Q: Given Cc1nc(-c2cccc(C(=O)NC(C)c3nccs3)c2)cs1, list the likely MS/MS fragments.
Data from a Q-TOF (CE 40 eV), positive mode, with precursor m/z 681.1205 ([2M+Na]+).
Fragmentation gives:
352.056(1000)
262.959(51)
170.964(38)
111.060(35)
